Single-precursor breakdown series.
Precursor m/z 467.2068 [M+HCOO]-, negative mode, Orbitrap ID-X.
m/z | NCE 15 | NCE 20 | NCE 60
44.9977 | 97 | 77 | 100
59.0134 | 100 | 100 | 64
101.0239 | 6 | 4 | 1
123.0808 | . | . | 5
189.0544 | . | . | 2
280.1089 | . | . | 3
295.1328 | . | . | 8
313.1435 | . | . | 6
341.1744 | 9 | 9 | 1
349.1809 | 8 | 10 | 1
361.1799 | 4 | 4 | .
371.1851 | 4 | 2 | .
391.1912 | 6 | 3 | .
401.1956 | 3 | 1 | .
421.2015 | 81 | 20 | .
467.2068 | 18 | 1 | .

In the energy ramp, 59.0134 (C2H3O2-) starts as the base peak and 44.9977 (CHO2-) ends as it.
FRAGMENTS	421.2015 C23H30FO6-, 349.1809 C23H25O3-, 59.0134 C2H3O2-, 44.9977 CHO2-
FORMULA	C23H31FO6
NAME	Fludrocortisone acetate
SMILES	CC(=O)OCC(=O)C1(O)CCC2C3CCC4=CC(=O)CCC4(C)C3(F)C(O)CC21C
